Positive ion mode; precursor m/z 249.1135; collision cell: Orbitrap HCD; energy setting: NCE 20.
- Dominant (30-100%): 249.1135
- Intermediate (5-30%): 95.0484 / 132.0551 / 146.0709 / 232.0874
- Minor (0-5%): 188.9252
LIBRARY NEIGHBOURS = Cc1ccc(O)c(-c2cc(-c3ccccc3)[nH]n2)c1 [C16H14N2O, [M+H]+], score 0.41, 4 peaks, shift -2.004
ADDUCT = [M+H]+
NEUTRAL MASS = 248.1062
FORMULA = C15H12N4
SMILES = Cc1nc2ccccc2nc1N=Nc1ccccc1
